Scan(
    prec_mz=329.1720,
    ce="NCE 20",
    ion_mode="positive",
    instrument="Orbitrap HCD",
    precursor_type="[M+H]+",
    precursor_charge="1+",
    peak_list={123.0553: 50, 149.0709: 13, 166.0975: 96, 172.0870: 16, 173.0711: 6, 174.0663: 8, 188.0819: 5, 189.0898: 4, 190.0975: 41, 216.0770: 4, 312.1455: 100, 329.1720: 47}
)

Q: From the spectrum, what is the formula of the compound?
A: C16H20N6O2
Q: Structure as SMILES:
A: Cc1cc(C(=O)N2CCN(c3ncccc3C(N)=O)CC2)n(C)n1
